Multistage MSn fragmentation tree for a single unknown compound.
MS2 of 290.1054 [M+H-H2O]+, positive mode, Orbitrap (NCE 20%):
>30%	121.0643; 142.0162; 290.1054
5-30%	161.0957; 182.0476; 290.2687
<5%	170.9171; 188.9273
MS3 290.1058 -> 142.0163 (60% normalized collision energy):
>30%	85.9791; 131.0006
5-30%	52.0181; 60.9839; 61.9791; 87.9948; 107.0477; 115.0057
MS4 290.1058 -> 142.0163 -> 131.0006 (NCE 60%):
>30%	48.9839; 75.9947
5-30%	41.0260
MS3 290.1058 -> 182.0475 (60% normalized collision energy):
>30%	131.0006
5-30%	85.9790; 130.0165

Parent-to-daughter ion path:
C15H17ClN3O+ -(C10H12O)-> C5H5ClN3+
C15H17ClN3O+ -(C7H8O)-> C8H9ClN3+
{"formula": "C15H18ClN3O2", "smiles": "COc1ccc(CC(C)(O)CNc2ncc(Cl)cn2)cc1"}
